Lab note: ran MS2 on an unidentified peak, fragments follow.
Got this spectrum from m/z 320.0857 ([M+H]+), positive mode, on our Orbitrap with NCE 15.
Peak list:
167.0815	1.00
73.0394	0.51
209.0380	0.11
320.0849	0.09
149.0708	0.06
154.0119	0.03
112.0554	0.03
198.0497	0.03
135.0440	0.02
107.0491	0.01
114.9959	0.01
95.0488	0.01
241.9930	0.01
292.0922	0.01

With [M+H]+ as the ion type, we get M = 320.0857 - 1.0073 = 319.0784.
Accurate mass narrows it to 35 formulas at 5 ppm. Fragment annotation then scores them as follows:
C15H14FN3O2S -2.0 ppm, 99%
C8H11F2N9OS +2.8 ppm, 99%
C7H16ClF2N7OS -2.9 ppm, 97%
C10H17N5O3S2 +3.6 ppm, 98%
C15H11F2N3O3 +4.9 ppm, 95%
Candidates C15H14FN3O2S and C8H11F2N9OS explain the spectrum equally; C15H14FN3O2S is correct (-2.0 ppm, RDBE 10).
Identify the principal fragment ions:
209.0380 C9H9N2O2S+, loss of C6H6FN
167.0815 C8H11N2O2+, loss of C7H4FNS
154.0119 C7H5FNS+, loss of C8H10N2O2
149.0708 C8H9N2O+, loss of C7H6FNOS
112.0554 C6H7FN+, loss of C9H8N2O2S
73.0394 C2H5N2O+, loss of C13H10FNOS
Interpreted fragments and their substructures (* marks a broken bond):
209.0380 *C(=S)NNC(=O)COc1ccccc1
167.0815 *NNC(=O)COc1ccccc1
154.0119 *C(=S)Nc1ccc(F)cc1
112.0554 *Nc1ccc(F)cc1
Solution: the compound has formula C15H14FN3O2S and SMILES O=C(COc1ccccc1)NNC(=S)Nc1ccc(F)cc1.
